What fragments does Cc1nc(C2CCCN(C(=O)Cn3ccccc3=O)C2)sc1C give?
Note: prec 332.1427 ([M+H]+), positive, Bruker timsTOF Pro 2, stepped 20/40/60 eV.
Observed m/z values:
- Tall, 30-100%: 197.111 [C10H17N2S+]; 136.040 [C7H6NO2+]; 108.045 [C6H6NO+]; 80.050 [C5H6N+]
- Medium, 5-30%: 332.144 [C17H22N3O2S+]; 168.085 [C9H14NS+]; 140.053 [C7H10NS+]; 78.034 [C5H4N+]
Ion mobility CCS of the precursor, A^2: 168.5
